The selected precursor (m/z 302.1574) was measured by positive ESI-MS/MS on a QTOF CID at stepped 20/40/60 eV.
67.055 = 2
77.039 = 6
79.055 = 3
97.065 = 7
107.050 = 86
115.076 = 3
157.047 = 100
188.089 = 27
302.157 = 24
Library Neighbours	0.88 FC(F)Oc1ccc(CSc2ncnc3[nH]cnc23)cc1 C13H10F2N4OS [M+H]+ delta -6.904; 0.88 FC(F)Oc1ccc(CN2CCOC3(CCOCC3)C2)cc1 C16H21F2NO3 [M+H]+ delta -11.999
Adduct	[M+H]+
Neutral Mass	301.1489
Formula	C15H21F2NO3
Fragments	188.089 C9H12F2NO+; 157.047 C8H7F2O+; 107.050 C7H7O+; 97.065 C6H9O+; 77.039 C6H5+
Diagnostic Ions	107.050 = hydroxybenzyl; 77.039 = phenyl
Groups	alcohol, tertiary amine, benzene ring
Smiles	CN(Cc1ccc(OC(F)F)cc1)C1(CO)CCOCC1
